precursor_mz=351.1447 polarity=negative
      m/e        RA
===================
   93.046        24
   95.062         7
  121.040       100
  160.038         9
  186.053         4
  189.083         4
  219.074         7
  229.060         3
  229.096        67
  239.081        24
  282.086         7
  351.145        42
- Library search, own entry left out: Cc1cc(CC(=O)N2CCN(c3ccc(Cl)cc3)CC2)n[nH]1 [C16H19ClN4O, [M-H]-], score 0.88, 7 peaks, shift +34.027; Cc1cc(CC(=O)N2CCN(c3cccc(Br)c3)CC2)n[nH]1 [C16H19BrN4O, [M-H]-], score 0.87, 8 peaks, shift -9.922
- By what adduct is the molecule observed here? [M-H]-
- Molecular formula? C17H19F3N4O
- Assign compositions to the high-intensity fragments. 239.081 C12H10F3N2-; 229.096 C11H12F3N2-; 121.040 C6H5N2O-
- Notes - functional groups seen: amide, aniline nitrogen, benzene ring, piperazine, pyrazole, trifluoromethyl
- Compound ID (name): 2-(5-methyl-1H-pyrazol-3-yl)-1-{4-[4-(trifluoromethyl)phenyl]piperazin-1-yl}ethan-1-one
- Give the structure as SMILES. Cc1cc(CC(=O)N2CCN(c3ccc(C(F)(F)F)cc3)CC2)n[nH]1
- Instrument: Bruker timsTOF Pro 2
- Energy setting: 20/40/60 eV combined
- Collision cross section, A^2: 181.1
